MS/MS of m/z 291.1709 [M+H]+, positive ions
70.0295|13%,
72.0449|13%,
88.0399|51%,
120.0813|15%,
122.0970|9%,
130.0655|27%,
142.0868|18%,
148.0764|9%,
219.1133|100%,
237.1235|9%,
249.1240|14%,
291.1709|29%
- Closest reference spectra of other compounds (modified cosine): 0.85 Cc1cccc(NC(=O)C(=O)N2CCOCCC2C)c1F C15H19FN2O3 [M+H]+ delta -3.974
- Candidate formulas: C9H22N8OS (-0.4 ppm), C16H22N2O3 (+2.0 ppm), C11H23ClN6O (+5.0 ppm), C14H19FN6 (-6.5 ppm), C16H25ClF2 (+8.1 ppm); 14 CHNOPSFCl formulas within 10 ppm
- Assigned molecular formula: C16H22N2O3
- Which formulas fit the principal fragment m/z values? 219.1133 C12H15N2O2+, 130.0655 C9H8N+, 88.0399 C3H6NO2+
- What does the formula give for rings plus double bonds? 7
- List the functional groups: amide, benzene ring
- Common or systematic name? N-(2-ethylphenyl)-2-(5-methyl-1,4-oxazepan-4-yl)-2-oxoacetamide
- Molecular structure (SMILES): CCc1ccccc1NC(=O)C(=O)N1CCOCCC1C
- Instrument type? Bruker timsTOF Pro 2
- Energy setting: stepped 20/40/60 eV
